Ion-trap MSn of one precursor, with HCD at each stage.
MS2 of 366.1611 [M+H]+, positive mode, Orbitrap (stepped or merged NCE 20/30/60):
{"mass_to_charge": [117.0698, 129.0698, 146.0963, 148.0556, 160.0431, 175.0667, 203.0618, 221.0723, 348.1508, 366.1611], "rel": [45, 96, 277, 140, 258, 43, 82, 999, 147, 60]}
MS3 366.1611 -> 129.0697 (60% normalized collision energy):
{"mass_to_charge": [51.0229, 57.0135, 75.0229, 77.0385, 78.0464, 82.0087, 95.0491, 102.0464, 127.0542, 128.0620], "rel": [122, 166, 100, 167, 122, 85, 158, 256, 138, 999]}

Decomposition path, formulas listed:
C21H21FN3O2+ -(C11H12FN3O2)-> C10H9+
Question: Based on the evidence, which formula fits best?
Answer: C21H20FN3O2
Question: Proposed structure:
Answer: Cc1cc(F)ccc1-n1ccc(C(=O)N2CCc3ccccc3C2CO)n1
